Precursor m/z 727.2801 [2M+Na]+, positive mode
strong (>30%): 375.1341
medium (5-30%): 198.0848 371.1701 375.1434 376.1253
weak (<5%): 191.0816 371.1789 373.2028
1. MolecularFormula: C17H24N2O4S
2. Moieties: lactam; alcohol; sulfonamide; benzene ring; pyrrolidine
3. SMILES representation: Cc1cc(N2CCCC2=O)ccc1S(=O)(=O)N1CC(C)C(CO)C1
4. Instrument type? Bruker timsTOF Pro 2
5. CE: 60 eV
6. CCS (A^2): 268.2
